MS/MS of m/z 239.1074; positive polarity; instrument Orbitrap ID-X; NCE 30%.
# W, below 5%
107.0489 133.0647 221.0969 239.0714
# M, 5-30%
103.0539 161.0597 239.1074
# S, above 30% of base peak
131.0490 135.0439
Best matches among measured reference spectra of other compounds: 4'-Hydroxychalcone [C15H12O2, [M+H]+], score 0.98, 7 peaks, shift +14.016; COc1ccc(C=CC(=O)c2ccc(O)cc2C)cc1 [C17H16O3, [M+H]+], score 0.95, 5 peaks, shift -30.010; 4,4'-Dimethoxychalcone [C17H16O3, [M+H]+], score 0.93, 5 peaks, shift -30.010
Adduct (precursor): [M+H]+
Elemental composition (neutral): C16H14O2
List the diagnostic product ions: 135.0439 = methylenedioxybenzyl or methoxybenzoyl
Functional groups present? ketone, methoxy, benzene ring
Common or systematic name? 4'-Methoxychalcone
SMILES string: COc1ccc(C(=O)C=Cc2ccccc2)cc1
